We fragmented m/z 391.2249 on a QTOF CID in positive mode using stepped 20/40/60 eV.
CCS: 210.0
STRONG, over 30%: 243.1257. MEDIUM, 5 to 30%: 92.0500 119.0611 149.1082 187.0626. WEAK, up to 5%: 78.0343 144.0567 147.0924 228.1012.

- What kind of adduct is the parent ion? [M+H]+
- Elemental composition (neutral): C22H26N6O
- Product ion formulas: 243.1257 C13H15N4O+, 187.0626 C9H7N4O+, 149.1082 C9H13N2+, 119.0611 C7H7N2+, 92.0500 C6H6N+
- Canonical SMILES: CC(C)(C)c1cc(NC(=O)N(Cc2ccncc2)C2CC2)n(-c2ccccn2)n1
